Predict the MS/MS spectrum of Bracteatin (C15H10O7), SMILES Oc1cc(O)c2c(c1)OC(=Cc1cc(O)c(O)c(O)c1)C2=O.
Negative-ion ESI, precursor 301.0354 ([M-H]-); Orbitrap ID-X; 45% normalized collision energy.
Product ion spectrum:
107.0135 = 18 = C6H3O2- / 121.0292 = 11 = C7H5O2- / 125.0240 = 20 = C6H5O3- / 149.0241 = 100 = C8H5O3- / 151.0033 = 47 = C7H3O4- / 151.0397 = 15 = C8H7O3- / 191.0343 = 16 / 215.0342 = 11 / 225.0547 = 10 = C14H9O3- / 227.0340 = 12 = C13H7O4- / 255.0285 = 15 = C14H7O5- / 301.0338 = 39 = C15H9O7-
